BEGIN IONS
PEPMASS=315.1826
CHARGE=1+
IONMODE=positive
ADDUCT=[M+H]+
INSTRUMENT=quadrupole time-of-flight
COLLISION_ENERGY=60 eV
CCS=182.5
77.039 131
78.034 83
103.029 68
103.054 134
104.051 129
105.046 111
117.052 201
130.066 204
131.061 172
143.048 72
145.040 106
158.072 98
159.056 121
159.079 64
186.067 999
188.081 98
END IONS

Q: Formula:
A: C17H22N4O2
Q: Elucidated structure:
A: CCOC1CCN(C(=O)c2cn(C)nc2-c2cccnc2)CC1
